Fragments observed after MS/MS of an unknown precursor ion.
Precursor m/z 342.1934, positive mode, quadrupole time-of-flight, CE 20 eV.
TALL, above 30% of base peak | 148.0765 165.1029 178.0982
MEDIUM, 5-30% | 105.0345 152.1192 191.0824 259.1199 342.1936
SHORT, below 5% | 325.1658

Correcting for [M+H]+, the parent compound comes out at 342.1934 - 1.0073 = 341.1861 Da.
Neutral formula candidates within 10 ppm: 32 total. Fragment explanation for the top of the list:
C13H26F3N5S +0.1 ppm, 100%
C15H24FN5O3 -0.6 ppm, 100%
C18H23N5O2 +2.8 ppm, 100%
C13H24ClN9 +5.3 ppm, 100%
The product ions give C18H23N5O2 and C13H24ClN9 the same support; formula: C18H23N5O2 (+2.8 ppm, RDBE 10).
Can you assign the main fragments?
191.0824 C10H11N2O2+, loss of C8H13N3
178.0982 C9H12N3O+, loss of C9H12N2O
165.1029 C9H13N2O+, loss of C9H11N3O
152.1192 C8H14N3+, loss of C10H10N2O2
148.0765 C9H10NO+, loss of C9H14N4O
105.0345 C7H5O+, loss of C11H19N5O; benzoyl
Answer: N-(2-{[(2-tert-butylpyrimidin-5-yl)carbamoyl]amino}ethyl)benzamide; C18H23N5O2; CC(C)(C)c1ncc(NC(=O)NCCNC(=O)c2ccccc2)cn1
